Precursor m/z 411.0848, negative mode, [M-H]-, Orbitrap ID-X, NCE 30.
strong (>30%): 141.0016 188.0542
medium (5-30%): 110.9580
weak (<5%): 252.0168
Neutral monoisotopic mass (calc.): 412.0915
Formula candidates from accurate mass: C17H23ClF2O5S (-0.5 ppm), C13H13F5N6O4 (+0.6 ppm), C19H14F2N6OS (+0.7 ppm), C21H20N2O3S2 (+1.3 ppm), C14H18ClN8O3P (-1.8 ppm); 123 CHNOPSFCl formulas within 5 ppm
Assigned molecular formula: C21H20N2O3S2
Top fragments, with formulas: 252.0168 C11H10NO2S2-, 188.0542 C11H10NS-, 141.0016 C6H5O2S-
Give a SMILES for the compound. CN(c1ccsc1C(=O)Nc1ccc2c(c1)CCC2)S(=O)(=O)c1ccccc1
